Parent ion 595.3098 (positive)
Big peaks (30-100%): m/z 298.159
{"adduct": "[2M+H]+", "neutral_mass": "297.1511", "formula": "C14H23N3O2S", "instrument": "Bruker timsTOF Pro 2", "collision_energy": "40 eV", "ccs": "243.3"}
